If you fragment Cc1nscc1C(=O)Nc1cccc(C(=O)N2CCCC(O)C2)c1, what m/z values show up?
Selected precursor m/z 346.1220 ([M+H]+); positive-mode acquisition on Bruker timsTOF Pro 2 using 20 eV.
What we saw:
84.082 78
245.039 999
328.113 170
346.123 539
